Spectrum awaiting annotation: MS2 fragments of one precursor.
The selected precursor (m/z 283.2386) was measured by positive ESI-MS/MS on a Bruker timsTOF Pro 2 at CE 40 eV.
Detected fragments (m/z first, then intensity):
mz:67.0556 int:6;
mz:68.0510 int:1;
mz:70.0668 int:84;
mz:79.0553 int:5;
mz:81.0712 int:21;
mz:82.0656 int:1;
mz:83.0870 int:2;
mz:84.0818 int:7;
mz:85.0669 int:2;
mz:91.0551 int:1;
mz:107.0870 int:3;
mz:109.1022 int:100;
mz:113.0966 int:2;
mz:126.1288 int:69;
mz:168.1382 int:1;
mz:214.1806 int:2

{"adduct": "[M+H]+", "neutral_mass": "282.2307", "precursor_ion": "C16H31N2O2+", "fragments": "126.1288 C8H16N+, 109.1022 C8H13+, 70.0668 C4H8N+", "diagnostic_ions": "70.0668 = pyrrolinium (proline/pyrrolidine immonium)", "formula": "C16H30N2O2", "rdbe": "3", "groups": "amide; secondary amine; pyrrolidine", "name": "N-(3-ethoxy-2,2-diethylcyclobutyl)-2-(pyrrolidin-2-yl)acetamide", "smiles": "CCOC1CC(NC(=O)CC2CCCN2)C1(CC)CC"}
